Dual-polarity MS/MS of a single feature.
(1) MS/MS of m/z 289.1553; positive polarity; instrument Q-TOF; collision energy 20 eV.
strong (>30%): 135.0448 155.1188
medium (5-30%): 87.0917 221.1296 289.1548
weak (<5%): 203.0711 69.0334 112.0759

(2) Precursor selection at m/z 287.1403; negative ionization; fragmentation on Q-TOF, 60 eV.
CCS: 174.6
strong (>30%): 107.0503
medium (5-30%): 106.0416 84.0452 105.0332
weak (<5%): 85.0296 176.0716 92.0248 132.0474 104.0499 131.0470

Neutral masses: 288.1480 from 289.1553 as [M+H]+, 288.1476 from 287.1403 as [M-H]-.
{"formula": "C16H20N2O3", "fragments": "from the [M-H]- precursor, 107.0503 C7H7O-; 106.0416 C7H6O-; 105.0332 C7H5O-; 84.0452 C4H6NO-", "smiles": "Cc1ccc(O)c(C(=O)N2CCN(C(=O)C3CC3)CC2)c1", "name": "2-(4-cyclopropanecarbonylpiperazine-1-carbonyl)-4-methylphenol"}
